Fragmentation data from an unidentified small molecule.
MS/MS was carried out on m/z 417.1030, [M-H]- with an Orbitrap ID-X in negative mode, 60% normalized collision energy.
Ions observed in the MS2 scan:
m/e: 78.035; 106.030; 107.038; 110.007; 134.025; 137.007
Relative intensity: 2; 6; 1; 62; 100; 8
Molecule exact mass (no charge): 418.1100. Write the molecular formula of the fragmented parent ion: C22H17N4O3S-. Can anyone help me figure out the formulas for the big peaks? 137.007 C7H5OS-; 134.025 C7H4NO2-; 110.007 C5H4NS-. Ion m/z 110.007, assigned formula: C5H4NS-. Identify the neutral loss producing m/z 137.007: C15H12N4O2. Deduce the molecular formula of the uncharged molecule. C22H18N4O3S. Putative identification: N-{4-[(5-PHENYL-1,3,4-OXADIAZOL-2-YL)METHOXY]PHENYL}-2-(PYRIDIN-4-YLSULFANYL)ACETAMIDE. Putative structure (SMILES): O=C(CSc1ccncc1)Nc1ccc(OCc2nnc(-c3ccccc3)o2)cc1.
